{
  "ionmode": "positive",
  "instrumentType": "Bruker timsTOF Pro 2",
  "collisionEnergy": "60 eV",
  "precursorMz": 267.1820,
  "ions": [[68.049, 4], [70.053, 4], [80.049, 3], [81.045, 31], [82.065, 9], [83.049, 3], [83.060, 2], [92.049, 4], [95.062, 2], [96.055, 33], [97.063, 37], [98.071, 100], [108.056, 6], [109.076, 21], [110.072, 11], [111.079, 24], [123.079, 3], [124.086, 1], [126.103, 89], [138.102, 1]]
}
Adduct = [M+H]+
Formula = C13H22N4O2
Smiles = O=C(NCC(=O)Nc1n[nH]c(CC)c1C)C(C)(C)C
Name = N-{[(5-ethyl-4-methyl-1H-pyrazol-3-yl)carbamoyl]methyl}-2,2-dimethylpropanamide
